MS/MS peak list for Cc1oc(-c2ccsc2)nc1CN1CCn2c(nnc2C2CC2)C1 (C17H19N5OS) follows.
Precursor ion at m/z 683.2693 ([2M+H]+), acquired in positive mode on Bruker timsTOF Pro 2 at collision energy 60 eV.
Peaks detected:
strong (>30%): 165.114 178.032 342.139
medium (5-30%): 163.099 164.106 180.049
weak (<5%): 110.006
CCS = 251.3
